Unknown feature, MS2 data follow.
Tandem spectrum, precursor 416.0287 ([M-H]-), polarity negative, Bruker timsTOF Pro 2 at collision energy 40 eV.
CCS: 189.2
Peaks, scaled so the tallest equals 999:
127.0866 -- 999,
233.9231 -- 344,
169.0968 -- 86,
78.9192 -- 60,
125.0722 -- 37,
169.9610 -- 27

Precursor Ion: C15H19BrN3O4S-
Fragments: 233.9231 C6H5BrNO2S-; 169.0968 C8H13N2O2-; 127.0866 C6H11N2O-
Diagnostic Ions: 78.9192 = bromide
Formula: C15H20BrN3O4S
Rdbe: 7
Groups: amide; sulfonamide; benzene ring; piperazine; aryl bromide
Smiles: CC(=O)N1CCN(C(=O)CCNS(=O)(=O)c2ccc(Br)cc2)CC1
